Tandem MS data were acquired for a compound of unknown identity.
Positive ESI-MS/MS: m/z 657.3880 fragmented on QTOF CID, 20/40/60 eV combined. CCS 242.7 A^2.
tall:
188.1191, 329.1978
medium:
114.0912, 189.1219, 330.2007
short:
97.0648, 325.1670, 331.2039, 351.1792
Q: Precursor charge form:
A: [2M+H]+
Q: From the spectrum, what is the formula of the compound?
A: C18H24N4O2
Q: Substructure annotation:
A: amide; primary amine; benzene ring; pyrazole
Q: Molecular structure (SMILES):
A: Cc1cc(C)n(-c2cccc(NC(=O)C(N)C3CCOCC3)c2)n1
